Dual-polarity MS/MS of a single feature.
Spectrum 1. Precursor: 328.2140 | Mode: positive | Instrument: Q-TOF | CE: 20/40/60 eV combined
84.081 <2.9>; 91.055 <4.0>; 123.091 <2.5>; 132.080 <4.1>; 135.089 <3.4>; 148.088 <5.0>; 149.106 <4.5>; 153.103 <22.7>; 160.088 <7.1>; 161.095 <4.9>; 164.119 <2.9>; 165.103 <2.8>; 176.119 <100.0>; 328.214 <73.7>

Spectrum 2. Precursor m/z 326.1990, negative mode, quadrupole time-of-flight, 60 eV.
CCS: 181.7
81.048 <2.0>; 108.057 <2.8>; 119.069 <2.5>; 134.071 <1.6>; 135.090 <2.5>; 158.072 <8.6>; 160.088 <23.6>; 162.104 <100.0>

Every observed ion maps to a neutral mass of 327.2067 from 328.2140 as [M+H]+; 327.2063 from 326.1990 as [M-H]-.
Formula: C18H25N5O
Fragments: from the [M-H]- precursor, 162.104 C9H12N3-, 160.088 C9H10N3-, 158.072 C9H8N3-
Smiles: Cn1nccc1C1OCCC1CNc1ncnc2c1CCCCC2
